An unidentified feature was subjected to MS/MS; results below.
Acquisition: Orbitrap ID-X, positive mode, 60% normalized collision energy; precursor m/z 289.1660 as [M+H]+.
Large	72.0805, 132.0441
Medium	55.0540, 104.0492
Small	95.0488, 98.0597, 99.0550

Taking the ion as [M+H]+, the neutral mass is 289.1660 - 1.0073 = 288.1587 Da.
Neutral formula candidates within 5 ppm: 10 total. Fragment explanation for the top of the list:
C15H20N4O2 +0.3 ppm, 100%
C8H20N10S -2.0 ppm, 32%
C10H23F3N4S -2.9 ppm, 28%
C10H21ClN8 +3.3 ppm, 28%
C12H21FN4O3 -3.6 ppm, 35%
On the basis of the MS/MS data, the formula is C15H20N4O2 (+0.3 ppm; 8 rings and double bonds).
Assign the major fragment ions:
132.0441 C8H6NO+, loss of C7H15N3O
104.0492 C7H6N+, loss of C8H15N3O2
98.0597 C5H8NO+, loss of C10H13N3O
72.0805 C4H10N+, loss of C11H11N3O2
55.0540 C4H7+, loss of C11H14N4O2
Hence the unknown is O=C1NCCN1Cc1ccccc1NC(=O)N1CCCC1, corresponding to C15H20N4O2.
